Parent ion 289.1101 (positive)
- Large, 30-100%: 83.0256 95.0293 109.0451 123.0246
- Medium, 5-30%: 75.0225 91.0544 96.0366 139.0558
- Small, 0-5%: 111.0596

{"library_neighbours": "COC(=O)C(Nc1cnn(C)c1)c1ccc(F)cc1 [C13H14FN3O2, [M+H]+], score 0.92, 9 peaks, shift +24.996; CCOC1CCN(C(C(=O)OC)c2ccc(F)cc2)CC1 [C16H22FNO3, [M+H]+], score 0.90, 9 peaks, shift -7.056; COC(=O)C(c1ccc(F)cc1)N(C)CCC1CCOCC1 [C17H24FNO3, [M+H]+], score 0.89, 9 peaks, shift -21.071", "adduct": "[M+H]+", "formula": "C14H13FN4O2", "rdbe": "10", "smiles": "COC(c1ccc(F)cc1)c1noc(-c2ccnn2C)n1", "name": "3-[(4-fluorophenyl)(methoxy)methyl]-5-(1-methyl-1H-pyrazol-5-yl)-1,2,4-oxadiazole", "instrument": "Bruker timsTOF Pro 2", "collision_energy": "60 eV", "ccs": "172.2"}
